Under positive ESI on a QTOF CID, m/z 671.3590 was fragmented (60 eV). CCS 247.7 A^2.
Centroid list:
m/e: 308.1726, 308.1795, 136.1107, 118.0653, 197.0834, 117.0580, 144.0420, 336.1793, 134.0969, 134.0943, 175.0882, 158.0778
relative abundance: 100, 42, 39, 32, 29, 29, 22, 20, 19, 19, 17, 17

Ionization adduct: [2M+H]+
Proposed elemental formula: C19H21N5O
Translate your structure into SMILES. CC(C)C(c1cccnc1)N(C)C(=O)c1cccc(-n2ccnn2)c1
